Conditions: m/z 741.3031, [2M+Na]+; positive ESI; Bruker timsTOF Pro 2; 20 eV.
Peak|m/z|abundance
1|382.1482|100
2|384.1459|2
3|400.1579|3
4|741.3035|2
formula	C17H26FNO4S
